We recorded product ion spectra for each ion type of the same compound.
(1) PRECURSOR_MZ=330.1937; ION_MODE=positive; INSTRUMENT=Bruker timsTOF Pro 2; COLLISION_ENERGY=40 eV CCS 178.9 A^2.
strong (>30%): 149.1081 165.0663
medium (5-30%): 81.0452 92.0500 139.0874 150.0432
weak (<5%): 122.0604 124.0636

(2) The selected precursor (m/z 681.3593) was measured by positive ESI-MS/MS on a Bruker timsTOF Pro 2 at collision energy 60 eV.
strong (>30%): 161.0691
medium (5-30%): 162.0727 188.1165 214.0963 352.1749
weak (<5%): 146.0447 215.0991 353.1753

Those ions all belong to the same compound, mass 329.1864 from 330.1937 as [M+H]+; 329.1850 from 681.3593 as [2M+Na]+.
FORMULA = C17H23N5O2
FRAGMENTS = from the [2M+Na]+ precursor, 352.1749 C17H23N5NaO2+, 188.1165 C9H15N3Na+, 161.0691 C7H10N2NaO+
SMILES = COc1ccc(C)nc1NC(=O)NCc1ccn(C2CCCC2)n1
